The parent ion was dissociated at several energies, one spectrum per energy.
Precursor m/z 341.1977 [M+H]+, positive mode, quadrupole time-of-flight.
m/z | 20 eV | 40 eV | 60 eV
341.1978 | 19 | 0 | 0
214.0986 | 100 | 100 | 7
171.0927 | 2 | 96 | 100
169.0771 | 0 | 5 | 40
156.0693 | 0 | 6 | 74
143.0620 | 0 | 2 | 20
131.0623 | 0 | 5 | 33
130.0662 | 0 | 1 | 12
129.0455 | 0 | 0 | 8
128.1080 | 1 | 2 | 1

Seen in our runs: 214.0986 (C12H12N3O+) tops the low-energy scan, 171.0927 (C11H11N2+) tops the high-energy scan.
1. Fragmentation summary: 214.0986 C12H12N3O+, 171.0927 C11H11N2+, 169.0771 C11H9N2+, 156.0693 C10H8N2+, 143.0620 C9H7N2+, 131.0623 C8H7N2+
2. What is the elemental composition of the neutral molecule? C19H24N4O2
3. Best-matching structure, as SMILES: O=C(NCc1nc2ccccc2n1C1CC1)N1CCC2(CCOC2)C1
